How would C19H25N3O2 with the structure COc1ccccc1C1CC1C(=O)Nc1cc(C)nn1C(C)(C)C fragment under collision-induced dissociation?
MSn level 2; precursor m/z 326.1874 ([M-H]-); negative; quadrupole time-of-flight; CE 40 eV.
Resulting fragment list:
mzs <- c(96.0571, 110.0720, 122.0361, 132.0581, 133.0657, 210.1033, 238.0987, 270.1256)
intensities <- c(67, 25, 51, 61, 54, 38, 100, 89)
label <- c("C4H6N3-", "C5H8N3-", "C5H4N3O-", "C7H6N3-", "C9H9O-", "C13H12N3-", "C14H12N3O-", "C15H16N3O2-")
Ion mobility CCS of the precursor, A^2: 187.7
